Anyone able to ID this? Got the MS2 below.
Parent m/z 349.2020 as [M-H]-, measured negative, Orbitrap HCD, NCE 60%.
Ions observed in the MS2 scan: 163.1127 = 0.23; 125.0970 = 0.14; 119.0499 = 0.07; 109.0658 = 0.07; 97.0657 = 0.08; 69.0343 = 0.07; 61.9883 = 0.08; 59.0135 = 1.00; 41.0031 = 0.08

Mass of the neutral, [M-H]- basis: 349.2020 + 1.0073 = 350.2093 Da
Exam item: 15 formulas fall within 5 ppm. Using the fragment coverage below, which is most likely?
C20H30O5 -0.1 ppm, 96%
C13H30N6O3S -2.1 ppm, 96%
C14H31N4O4P +2.8 ppm, 96%
C13H27FN6O4 +4.3 ppm, 96%
Candidate C20H30O5 preferred (-0.1 ppm, RDBE 6); candidates such as C13H30N6O3S achieve the same coverage only with more heteroatom kinds.
Fragment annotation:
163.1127 C11H15O-, loss of C9H14O4
125.0970 C8H13O-, loss of C12H16O4
119.0499 C8H7O-, loss of C12H22O4
109.0658 C7H9O-, loss of C13H20O4
97.0657 C6H9O-, loss of C14H20O4
59.0135 C2H3O2-, loss of C18H26O3; acetate or sugar cross-ring ion
41.0031 C2HO-, loss of C18H28O4
Q: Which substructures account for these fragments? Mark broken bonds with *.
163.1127 *CC1(*)C=CC(=O)C1CC=CCC
125.0970 *CCCCCCCC(*)=O
109.0658 *C(=O)C(*)CC=CCC
97.0657 *CCCCCC(*)=O
Thus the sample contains 2-Cyclopentene-1-octanoic acid, 1-(acetyloxy)-4-oxo-5-[(2Z)-2-penten-1-yl]- (C20H30O5), drawn as CCC=CCC1C(=O)C=CC1(CCCCCCCC(=O)O)OC(C)=O.
Class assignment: Lipids and lipid-like molecules > Fatty Acyls > Eicosanoids
